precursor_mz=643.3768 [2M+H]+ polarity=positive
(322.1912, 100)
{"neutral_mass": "321.1841", "formula": "C20H23N3O", "fragments": "322.1912 C20H24N3O+", "rdbe": "11", "instrument": "Bruker timsTOF Pro 2", "collision_energy": "20 eV", "ccs": "267.2"}
